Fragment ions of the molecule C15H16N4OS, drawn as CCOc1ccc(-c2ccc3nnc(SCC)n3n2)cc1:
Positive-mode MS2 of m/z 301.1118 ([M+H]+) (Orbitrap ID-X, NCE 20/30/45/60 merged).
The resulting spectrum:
171.0552 ... 9%, 180.0113 ... 6%, 185.0583 ... 7%, 186.0661 ... 10%, 199.0865 ... 8%, 205.0431 ... 13%, 212.0693 ... 5%, 213.0772 ... 8%, 214.0974 ... 7%, 240.1005 ... 6%, 273.0808 ... 9%, 301.1117 ... 100%
